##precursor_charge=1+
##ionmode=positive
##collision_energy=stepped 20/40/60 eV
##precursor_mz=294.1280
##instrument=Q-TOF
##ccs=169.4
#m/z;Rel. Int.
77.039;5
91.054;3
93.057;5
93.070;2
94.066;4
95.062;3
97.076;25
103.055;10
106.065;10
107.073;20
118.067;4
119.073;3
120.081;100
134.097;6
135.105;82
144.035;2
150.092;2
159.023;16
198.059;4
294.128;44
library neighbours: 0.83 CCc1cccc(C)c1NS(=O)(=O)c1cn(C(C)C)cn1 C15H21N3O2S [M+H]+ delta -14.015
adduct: [M+H]+
formula: C14H19N3O2S
fragments: 135.105 C9H13N+, 134.097 C9H12N+, 120.081 C8H10N+, 118.067 C8H8N+, 103.055 C8H7+, 97.076 C5H9N2+, 93.057 C6H7N+, 77.039 C6H5+
rdbe: 7
smiles: Cc1nc(S(=O)(=O)Nc2cccc(C(C)C)c2)cn1C
name: 1,2-dimethyl-N-[3-(propan-2-yl)phenyl]-1H-imidazole-4-sulfonamide
